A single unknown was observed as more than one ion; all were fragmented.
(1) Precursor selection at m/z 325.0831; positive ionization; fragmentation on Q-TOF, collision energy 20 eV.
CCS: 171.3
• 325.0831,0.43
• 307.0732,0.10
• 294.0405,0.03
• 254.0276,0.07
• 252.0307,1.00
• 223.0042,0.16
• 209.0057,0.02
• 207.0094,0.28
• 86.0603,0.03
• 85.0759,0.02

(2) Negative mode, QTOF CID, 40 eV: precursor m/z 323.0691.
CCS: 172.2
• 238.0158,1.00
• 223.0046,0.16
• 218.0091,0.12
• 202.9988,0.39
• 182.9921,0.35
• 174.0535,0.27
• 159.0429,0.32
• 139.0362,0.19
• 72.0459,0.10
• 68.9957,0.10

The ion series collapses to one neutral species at 324.0758 from 325.0831 as [M+H]+, 324.0764 from 323.0691 as [M-H]-.
- What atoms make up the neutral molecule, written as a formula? C12H15F3N2O3S
- Major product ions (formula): from the [M-H]- precursor, 238.0158 C8H7F3NO2S-, 202.9988 C8H5F2O2S-, 182.9921 C8H4FO2S-, 159.0429 C8H6F3-, 139.0362 C8H5F2-
- Structure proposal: CNC(=O)CCNS(=O)(=O)c1ccc(CC(F)(F)F)cc1
